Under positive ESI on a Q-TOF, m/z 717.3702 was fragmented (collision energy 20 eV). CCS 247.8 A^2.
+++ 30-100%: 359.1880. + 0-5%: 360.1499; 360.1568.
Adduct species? [2M+H]+. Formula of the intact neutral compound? C19H23FN4O2. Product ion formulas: 359.1880 C19H24FN4O2+.
